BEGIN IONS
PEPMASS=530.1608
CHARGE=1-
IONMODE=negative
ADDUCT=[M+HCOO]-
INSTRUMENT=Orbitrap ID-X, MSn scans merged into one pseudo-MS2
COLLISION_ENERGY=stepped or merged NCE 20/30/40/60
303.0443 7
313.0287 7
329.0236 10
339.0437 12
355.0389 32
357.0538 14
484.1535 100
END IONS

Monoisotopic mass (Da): 485.1630
Neutral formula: C24H25ClFN5O3
Which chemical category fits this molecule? Diazanaphthalenes / Benzodiazines
Identify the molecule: Canertinib
Connectivity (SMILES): C=CC(=O)Nc1cc2c(Nc3ccc(F)c(Cl)c3)ncnc2cc1OCCCN1CCOCC1
